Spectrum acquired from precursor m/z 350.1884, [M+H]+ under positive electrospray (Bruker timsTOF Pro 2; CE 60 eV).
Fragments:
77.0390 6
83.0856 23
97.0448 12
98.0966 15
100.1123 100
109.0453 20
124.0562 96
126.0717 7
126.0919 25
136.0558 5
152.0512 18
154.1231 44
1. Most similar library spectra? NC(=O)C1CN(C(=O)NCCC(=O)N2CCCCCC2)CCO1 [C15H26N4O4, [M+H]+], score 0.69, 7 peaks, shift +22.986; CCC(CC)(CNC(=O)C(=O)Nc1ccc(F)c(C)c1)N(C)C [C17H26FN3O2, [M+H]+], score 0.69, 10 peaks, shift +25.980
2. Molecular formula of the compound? C18H24FN3O3
3. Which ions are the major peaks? 154.1231 C9H16NO+; 126.0919 C7H12NO+; 124.0562 C7H7FN+; 100.1123 C6H14N+; 83.0856 C6H11+
4. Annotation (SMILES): Cc1ccc(NC(=O)C(=O)NCCC(=O)N2CCCCC2C)cc1F
